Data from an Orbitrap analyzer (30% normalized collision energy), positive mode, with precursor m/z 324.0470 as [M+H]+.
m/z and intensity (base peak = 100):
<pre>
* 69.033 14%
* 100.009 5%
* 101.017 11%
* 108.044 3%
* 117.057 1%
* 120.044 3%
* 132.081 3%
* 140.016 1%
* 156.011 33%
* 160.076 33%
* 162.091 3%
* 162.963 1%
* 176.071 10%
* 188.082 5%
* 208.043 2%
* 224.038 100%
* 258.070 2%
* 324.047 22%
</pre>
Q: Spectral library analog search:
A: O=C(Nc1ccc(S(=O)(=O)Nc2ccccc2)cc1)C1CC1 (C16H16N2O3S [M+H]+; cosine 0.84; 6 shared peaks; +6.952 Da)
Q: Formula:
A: C13H13N3O3S2
Q: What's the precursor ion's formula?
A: C13H14N3O3S2+
Q: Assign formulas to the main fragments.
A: 224.038 C10H10NO3S+; 160.076 C10H10NO+; 156.011 C6H6NO2S+; 101.017 C3H5N2S+; 69.033 C4H5O+
Q: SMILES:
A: c1csc(NS(=O)(=O)c2ccc(NC(=O)C3CC3)cc2)n1
Q: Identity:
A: N-[4-(1,3-thiazol-2-ylsulfamoyl)phenyl]cyclopropanecarboxamide
